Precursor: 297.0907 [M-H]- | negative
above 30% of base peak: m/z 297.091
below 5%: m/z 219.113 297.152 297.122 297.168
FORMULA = C13H18N2O4S
SMILES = CS(=O)(=O)Nc1ccc(C(=O)NCC2(O)CCC2)cc1
INSTRUMENT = Orbitrap ID-X
COLLISION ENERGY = NCE 20
